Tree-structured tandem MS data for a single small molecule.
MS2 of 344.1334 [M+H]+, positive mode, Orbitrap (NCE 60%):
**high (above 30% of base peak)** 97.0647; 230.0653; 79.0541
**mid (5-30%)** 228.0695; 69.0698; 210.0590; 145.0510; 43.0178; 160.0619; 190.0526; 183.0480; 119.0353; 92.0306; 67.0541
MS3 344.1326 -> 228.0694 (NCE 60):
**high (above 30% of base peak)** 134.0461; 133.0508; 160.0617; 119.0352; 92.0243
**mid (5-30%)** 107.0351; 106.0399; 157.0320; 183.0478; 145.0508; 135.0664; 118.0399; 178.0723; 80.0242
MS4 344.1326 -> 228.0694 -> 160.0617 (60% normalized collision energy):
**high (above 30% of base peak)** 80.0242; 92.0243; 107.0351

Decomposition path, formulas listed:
C14H17F3N5O2+ -(C6H9FO)-> C8H8F2N5O+ -(CH2F2O)-> C7H6N5+
MolecularFormula: C14H16F3N5O2. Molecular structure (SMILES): FC(F)(F)c1nc(N2CCOC3(CCCOC3)C2)c2[nH]cnc2n1.
